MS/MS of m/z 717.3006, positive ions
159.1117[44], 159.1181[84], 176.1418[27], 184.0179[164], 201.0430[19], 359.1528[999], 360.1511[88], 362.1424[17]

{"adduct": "[2M+H]+", "neutral_mass": "358.1463", "formula": "C18H22N4O2S", "name": "2-[(4-amino-6-oxo-1,6-dihydropyrimidin-2-yl)sulfanyl]-N-[1-(5,6,7,8-tetrahydronaphthalen-2-yl)ethyl]acetamide", "smiles": "CC(NC(=O)CSc1nc(N)cc(=O)[nH]1)c1ccc2c(c1)CCCC2", "instrument": "Bruker timsTOF Pro 2", "collision_energy": "20 eV", "ccs": "261.8"}
